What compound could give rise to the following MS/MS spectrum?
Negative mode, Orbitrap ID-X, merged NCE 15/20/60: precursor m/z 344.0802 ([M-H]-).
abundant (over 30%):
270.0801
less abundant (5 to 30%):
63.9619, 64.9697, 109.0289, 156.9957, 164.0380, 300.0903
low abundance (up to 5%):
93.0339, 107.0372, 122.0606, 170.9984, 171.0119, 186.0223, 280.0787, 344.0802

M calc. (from [M-H]-): 344.0802 + 1.0073 = 345.0875 Da
With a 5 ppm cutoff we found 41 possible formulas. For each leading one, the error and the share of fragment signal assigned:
C9H20ClN5O5S +0.3 ppm, 93%
C14H19NO7S -2.2 ppm, 99%
C11H19F3N3O2PS -3.7 ppm, 95%
Result: C14H19NO7S explains the most MS/MS signal at -2.2 ppm, RDBE 6.
Product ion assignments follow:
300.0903 C13H18NO5S-, loss of carbon dioxide (CO2)
270.0801 C12H16NO4S-, loss of C2H2O3
164.0380 C5H10NO3S-, loss of C9H8O4
64.9697 HO2S-, loss of C14H17NO5
63.9619 O2S-, loss of C14H18NO5
Putative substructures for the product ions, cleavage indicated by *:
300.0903 *c1cc(S(=O)(=O)NC2CCCOC2)cc(OC)c1OC
164.0380 *S(=O)(=O)NC1CCCOC1
Best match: c1(S(=O)(=O)NC2CCCOC2)cc(OC)c(OC)c(C(=O)O)c1 [C14H19NO7S]
